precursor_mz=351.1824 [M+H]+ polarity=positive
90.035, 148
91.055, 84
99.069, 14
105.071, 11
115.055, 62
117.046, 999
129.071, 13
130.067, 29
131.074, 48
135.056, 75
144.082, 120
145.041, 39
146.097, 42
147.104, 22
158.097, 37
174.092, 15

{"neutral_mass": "350.1743", "formula": "C20H22N4O2", "fragments": "144.082 C10H10N+, 135.056 C7H7N2O+, 117.046 C7H5N2+, 91.055 C7H7+, 90.035 C6H4N+", "smiles": "CN1CCOC(CNC(=O)c2ccc(C#N)c(C)n2)C1c1ccccc1", "instrument": "Bruker timsTOF Pro 2", "collision_energy": "60 eV", "ccs": "192.0"}
